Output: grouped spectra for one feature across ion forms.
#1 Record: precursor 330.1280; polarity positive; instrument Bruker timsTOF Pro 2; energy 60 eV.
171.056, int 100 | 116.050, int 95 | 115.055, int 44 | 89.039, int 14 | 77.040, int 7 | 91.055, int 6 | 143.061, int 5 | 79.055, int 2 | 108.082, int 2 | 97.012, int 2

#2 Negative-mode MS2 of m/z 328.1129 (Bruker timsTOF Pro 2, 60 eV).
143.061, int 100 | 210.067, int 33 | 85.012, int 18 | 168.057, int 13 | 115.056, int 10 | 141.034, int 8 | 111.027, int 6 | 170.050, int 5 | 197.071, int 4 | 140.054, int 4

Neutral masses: 329.1207 from 330.1280 as [M+H]+; 329.1202 from 328.1129 as [M-H]-.
- Candidate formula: C17H19N3O2S
- Annotate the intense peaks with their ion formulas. from the [M+H]+ precursor, 171.056 C10H7N2O+, 143.061 C9H7N2+, 91.055 C7H7+, 77.040 C6H5+
- Translate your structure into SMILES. O=C(c1cc(-c2ccccc2)[nH]n1)N1CCC2CCC(C1)S2=O
